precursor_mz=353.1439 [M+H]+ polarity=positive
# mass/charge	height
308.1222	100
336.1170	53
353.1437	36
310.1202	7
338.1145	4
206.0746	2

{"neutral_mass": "352.1358", "formula": "C19H20N4OS", "fragments": "336.1170 C19H18N3OS+, 308.1222 C18H18N3S+", "neutral_losses": "H3N (ammonia) to 336.1170; CH3NO (formamide (or NH3 + CO)) to 308.1222", "smiles": "CCc1ccc(-c2nnc(SC(Cc3ccccc3)C(N)=O)[nH]2)cc1", "name": "2-{[5-(4-ethylphenyl)-4H-1,2,4-triazol-3-yl]sulfanyl}-3-phenylpropanamide", "instrument": "Bruker timsTOF Pro 2", "collision_energy": "20 eV", "ccs": "185.4"}
